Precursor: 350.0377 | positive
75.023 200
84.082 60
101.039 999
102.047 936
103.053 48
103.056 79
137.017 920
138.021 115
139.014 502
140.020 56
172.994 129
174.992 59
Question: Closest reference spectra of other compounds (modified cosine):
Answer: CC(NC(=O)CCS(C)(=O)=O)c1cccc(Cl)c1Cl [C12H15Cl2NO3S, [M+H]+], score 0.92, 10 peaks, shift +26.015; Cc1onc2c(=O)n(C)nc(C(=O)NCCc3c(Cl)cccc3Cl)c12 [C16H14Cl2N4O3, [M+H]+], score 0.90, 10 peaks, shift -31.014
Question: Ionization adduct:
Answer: [M+H]+
Question: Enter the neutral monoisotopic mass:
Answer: 349.0306
Question: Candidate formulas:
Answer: C14H17Cl2NO3S (-0.6 ppm), C10H9F6N3O2S (-4.4 ppm), C11H10F2N3O6P (+8.3 ppm); 119 CHNOPSFCl formulas within 10 ppm
Question: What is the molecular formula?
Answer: C14H17Cl2NO3S
Question: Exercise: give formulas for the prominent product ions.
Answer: 172.994 C8H7Cl2+; 137.017 C8H6Cl+; 102.047 C8H6+; 101.039 C8H5+; 84.082 C5H10N+; 75.023 C6H3+
Question: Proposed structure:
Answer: CC(C(=O)N1CCS(=O)(=O)C(C)C1)c1ccc(Cl)c(Cl)c1
Question: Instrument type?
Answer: Bruker timsTOF Pro 2
Question: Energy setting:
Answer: 60 eV
Question: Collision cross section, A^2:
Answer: 178.7
